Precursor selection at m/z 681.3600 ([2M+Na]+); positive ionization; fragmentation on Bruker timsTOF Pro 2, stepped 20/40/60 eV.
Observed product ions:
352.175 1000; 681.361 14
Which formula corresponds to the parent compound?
C17H23N5O2
